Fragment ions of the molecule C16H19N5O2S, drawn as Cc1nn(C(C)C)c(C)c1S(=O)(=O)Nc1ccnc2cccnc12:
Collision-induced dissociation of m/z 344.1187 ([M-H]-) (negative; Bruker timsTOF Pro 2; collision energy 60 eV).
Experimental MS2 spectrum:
77.9654 2 NO2S-
81.0461 3
94.0545 7 C5H6N2-
95.0616 7 C5H7N2-
95.0645 5
115.0293 4
121.0757 3 C7H9N2-
144.0575 100 C8H6N3-
158.0131 2
158.0177 2
221.0829 7
CCS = 182.4
